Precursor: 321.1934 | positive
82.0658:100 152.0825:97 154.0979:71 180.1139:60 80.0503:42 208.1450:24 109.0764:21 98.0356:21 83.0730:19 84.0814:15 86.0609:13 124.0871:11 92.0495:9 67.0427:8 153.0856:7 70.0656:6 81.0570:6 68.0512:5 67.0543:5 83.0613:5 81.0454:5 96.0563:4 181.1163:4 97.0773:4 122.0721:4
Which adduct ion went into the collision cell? [M+H]+
Possible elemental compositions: C14H29N2O4P (-1.2 ppm), C14H21FN8 (-3.7 ppm), C16H24N4O3 (+4.0 ppm), C11H24F4N4O2 (+8.1 ppm), C15H28O7 (+8.2 ppm); 20 CHNOPSFCl formulas within 10 ppm
What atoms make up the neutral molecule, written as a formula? C16H24N4O3
Top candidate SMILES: CC(C)(C)c1nc(N2CCC(N3C(=O)CCCC3=O)CC2)no1
Instrument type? Bruker timsTOF Pro 2
Collision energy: 60 eV
